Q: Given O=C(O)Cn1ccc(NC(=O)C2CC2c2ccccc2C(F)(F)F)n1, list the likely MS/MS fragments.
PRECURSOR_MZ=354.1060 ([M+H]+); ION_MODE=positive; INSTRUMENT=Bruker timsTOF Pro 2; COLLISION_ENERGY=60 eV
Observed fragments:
| m/z | rel. int. |
|---|---|
| 220.0866 | 18 |
| 195.0418 | 56 |
| 193.0465 | 78 |
| 165.0516 | 71 |
| 164.0441 | 41 |
| 145.0452 | 100 |
| 144.0576 | 43 |
| 122.0355 | 37 |
| 116.0615 | 31 |
| 115.0545 | 45 |
| 96.0560 | 77 |
Collision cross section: 178.1
